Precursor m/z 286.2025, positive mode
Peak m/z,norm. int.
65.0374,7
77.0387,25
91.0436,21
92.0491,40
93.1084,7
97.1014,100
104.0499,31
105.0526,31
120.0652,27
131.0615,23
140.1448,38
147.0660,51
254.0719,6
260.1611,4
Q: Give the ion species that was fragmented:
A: [M+H]+
Q: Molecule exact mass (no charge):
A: 285.1953
Q: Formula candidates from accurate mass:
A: C16H23N5 (-0.4 ppm), C13H24FN5O (-4.4 ppm), C15H28ClN3 (-6.8 ppm); 7 CHNOPSFCl formulas within 10 ppm
Q: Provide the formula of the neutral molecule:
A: C16H23N5
Q: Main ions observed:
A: 147.0660 C7H7N4+; 140.1448 C9H18N+; 97.1014 C7H13+
Q: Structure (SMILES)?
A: CN(Cc1nnnn1-c1ccccc1)C1CCCCCC1
Q: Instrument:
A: Bruker timsTOF Pro 2
Q: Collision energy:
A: 60 eV
Q: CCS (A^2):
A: 249.2
